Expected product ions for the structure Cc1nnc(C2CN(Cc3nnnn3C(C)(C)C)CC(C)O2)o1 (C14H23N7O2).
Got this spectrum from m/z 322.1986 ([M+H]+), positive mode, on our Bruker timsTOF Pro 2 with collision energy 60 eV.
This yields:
- Tall (above 30% of base peak): 112.0765 [C6H10NO+]
- Medium (5-30%): 84.0817 [C5H10N+], 99.0563 [C4H7N2O+], 100.0766 [C5H10NO+], 111.0563 [C5H7N2O+]
- Short (below 5%): 82.0659 [C5H8N+], 84.0454 [C4H6NO+], 85.0406 [C3H5N2O+], 98.0615 [C5H8NO+], 140.0711 [C7H10NO2+], 196.1082 [C9H14N3O2+]
